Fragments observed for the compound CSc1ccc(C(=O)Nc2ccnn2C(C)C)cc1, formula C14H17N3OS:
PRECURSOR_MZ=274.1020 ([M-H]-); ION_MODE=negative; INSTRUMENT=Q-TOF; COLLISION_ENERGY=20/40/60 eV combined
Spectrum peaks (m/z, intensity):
(81.0338 3)|(108.0046 34) = C6H4S-|(108.0205 12) = C4H2N3O-|(108.0574 8) = C5H6N3-|(109.0122 13) = C6H5S-|(174.0257 5)
(189.0360 2)|(201.0487 5)|(215.0646 3)|(216.0239 4) = C10H6N3OS-|(217.0317 9) = C10H7N3OS-|(232.0554 20) = C11H10N3OS-
(244.0554 8) = C12H10N3OS-|(259.0787 20) = C13H13N3OS-|(274.1025 100) = C14H16N3OS-
